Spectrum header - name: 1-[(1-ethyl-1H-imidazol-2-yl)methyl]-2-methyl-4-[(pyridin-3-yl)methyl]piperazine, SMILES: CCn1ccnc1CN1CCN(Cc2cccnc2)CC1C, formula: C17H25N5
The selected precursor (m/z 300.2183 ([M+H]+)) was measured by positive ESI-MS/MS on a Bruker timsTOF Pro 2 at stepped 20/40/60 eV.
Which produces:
81.046 ... 20 <C4H5N2+>;
84.082 ... 3 <C5H10N+>;
92.051 ... 19 <C6H6N+>;
97.077 ... 13 <C5H9N2+>;
106.066 ... 3 <C7H8N+>;
109.077 ... 100 <C6H9N2+>;
111.093 ... 2 <C6H11N2+>;
112.100 ... 3 <C6H12N2+>;
147.092 ... 9 <C9H11N2+>;
161.108 ... 4 <C10H13N2+>;
189.127 ... 22 <C11H15N3+>;
202.135 ... 2 <C12H16N3+>;
204.151 ... 50 <C12H18N3+>;
300.219 ... 59 <C17H26N5+>
